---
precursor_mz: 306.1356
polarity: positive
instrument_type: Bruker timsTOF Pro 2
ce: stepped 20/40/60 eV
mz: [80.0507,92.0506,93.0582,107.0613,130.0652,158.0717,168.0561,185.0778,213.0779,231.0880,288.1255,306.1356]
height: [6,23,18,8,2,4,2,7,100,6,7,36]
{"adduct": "[M+H]+", "neutral_mass": "305.1277", "precursor_ion": "C17H16N5O+", "fragments": "288.1255 C17H14N5+; 213.0779 C11H9N4O+; 107.0613 C6H7N2+; 93.0582 C6H7N+; 92.0506 C6H6N+", "neutral_losses": "H2O (water) to 288.1255", "formula": "C17H15N5O", "rdbe": "13", "groups": "amide; aniline nitrogen; benzene ring; pyridine", "smiles": "c1cccc(NC(=O)c2ccc(NCc3ccncc3)nn2)c1"}
